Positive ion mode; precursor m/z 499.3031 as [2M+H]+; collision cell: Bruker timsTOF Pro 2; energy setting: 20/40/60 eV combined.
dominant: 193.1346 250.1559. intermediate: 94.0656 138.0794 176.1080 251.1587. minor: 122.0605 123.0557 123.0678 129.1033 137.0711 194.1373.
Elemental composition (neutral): C13H19N3O2
Structure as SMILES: Cn1ccc(CNC2C(=O)NCC2(C)C)cc1=O
